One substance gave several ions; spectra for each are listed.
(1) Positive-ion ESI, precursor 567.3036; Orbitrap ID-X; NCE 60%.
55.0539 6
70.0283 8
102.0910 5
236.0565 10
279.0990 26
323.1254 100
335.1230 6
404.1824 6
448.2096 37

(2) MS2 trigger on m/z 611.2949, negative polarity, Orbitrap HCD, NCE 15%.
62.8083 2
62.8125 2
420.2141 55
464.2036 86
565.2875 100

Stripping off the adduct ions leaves 566.2963 from 567.3036 as [M+H]+, 566.2967 from 611.2949 as [M+HCOO]-.
1. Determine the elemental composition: C28H38N8O5
2. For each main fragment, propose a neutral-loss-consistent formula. from the [M+H]+ precursor, 448.2096 C23H26N7O3+, 404.1824 C21H22N7O2+, 323.1254 C16H15N6O2+, 70.0283 C3H4NO+, 55.0539 C4H7+
3. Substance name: HDACs/mTOR Inhibitor 1
4. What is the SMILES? CC1CN(C(=O)Nc2ccc(-c3nc(N4CCOCC4)c4cnn(CCCCCCC(=O)NO)c4n3)cc2)CCO1
